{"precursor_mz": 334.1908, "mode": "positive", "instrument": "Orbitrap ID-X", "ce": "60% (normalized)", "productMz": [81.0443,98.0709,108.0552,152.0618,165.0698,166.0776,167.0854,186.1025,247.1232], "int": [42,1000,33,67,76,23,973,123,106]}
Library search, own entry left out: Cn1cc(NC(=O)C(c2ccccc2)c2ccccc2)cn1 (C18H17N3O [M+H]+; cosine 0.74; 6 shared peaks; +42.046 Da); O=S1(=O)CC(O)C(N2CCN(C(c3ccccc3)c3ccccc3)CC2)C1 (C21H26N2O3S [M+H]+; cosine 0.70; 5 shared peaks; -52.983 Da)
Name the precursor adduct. [M+H]+
Enter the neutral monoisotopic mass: 333.1841
Q: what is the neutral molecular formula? C21H23N3O
Determine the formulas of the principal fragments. 186.1025 C11H12N3+; 167.0854 C13H11+; 98.0709 C4H8N3+
Functional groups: amide, benzene ring, pyrazole
Suggested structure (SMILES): Cc1cc(NC(=O)C(c2ccccc2)c2ccccc2)n(C(C)C)n1
